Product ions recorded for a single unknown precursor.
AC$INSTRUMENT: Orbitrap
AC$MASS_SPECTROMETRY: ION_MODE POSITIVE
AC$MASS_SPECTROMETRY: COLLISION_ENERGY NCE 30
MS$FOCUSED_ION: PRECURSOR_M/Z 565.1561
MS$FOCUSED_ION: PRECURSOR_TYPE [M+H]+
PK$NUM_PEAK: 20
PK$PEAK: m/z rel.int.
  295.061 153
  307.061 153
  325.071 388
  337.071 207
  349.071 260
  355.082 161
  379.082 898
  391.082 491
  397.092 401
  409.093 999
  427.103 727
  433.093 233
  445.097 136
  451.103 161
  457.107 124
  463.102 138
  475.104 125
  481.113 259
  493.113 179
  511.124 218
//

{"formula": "C26H28O14", "smiles": "O=c1cc(-c2ccc(O)cc2)oc2c(C3OC(CO)C(O)C(O)C3O)c(O)c(C3OCC(O)C(O)C3O)c(O)c12", "name": "Corymboside", "reported_from": "Passiflora incarnata, Vicia faba and 38 more"}
